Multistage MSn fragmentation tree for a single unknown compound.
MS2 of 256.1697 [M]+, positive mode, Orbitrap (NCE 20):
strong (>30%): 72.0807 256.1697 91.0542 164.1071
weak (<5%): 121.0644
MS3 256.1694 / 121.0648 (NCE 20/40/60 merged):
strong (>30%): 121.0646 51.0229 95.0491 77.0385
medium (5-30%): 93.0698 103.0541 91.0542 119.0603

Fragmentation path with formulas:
C17H22NO+, minus C9H13N gives C8H9O+
Molecular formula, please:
C17H22NO+
Compound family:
Phenylmethylamines
What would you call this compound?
Bephenium
Inferred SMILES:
c1cccc(C[N+](C)(C)CCOc2ccccc2)c1
